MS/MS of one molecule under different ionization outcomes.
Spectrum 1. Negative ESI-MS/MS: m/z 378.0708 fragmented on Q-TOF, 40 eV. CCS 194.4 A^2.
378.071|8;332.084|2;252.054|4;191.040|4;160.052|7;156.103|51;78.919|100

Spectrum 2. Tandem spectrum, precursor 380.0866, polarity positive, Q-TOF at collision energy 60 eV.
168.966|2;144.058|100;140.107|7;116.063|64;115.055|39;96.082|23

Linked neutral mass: 379.0781 from 378.0708 as [M-H]-; 379.0793 from 380.0866 as [M+H]+
{"formula": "C18H22BrNO3", "fragments": "from the [M+H]+ precursor, 144.058 C10H8O+, 140.107 C8H14NO+, 116.063 C9H8+, 115.055 C9H7+, 96.082 C6H10N+", "smiles": "O=C(O)CCC1CCCN(C(=O)C2CC2c2cccc(Br)c2)C1"}
